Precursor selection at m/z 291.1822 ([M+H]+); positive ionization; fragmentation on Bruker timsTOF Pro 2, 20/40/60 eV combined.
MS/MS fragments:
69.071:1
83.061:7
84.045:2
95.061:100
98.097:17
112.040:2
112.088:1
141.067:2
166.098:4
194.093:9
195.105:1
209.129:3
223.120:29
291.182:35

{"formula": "C15H22N4O2", "smiles": "Cn1nccc1CNC(=O)C1CC(=O)N(C2CCCC2)C1"}
